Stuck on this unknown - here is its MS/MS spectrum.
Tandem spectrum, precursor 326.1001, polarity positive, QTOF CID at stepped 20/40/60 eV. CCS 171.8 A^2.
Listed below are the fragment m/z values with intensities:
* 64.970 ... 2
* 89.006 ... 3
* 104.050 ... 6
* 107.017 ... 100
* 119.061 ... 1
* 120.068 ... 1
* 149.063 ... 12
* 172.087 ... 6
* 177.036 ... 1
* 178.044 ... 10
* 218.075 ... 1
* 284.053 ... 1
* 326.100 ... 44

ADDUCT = [M+H]+
NEUTRAL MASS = 325.0919
PRECURSOR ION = C14H20N3O2S2+
FRAGMENTS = 178.044 C8H8N3S+; 149.063 C6H13O2S+; 107.017 C3H7O2S+
FORMULA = C14H19N3O2S2
RDBE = 7
SMILES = CC(C)S(=O)(=O)CCCSc1nnc(-c2ccccc2)[nH]1
NAME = 3-phenyl-5-{[3-(propane-2-sulfonyl)propyl]sulfanyl}-4H-1,2,4-triazole
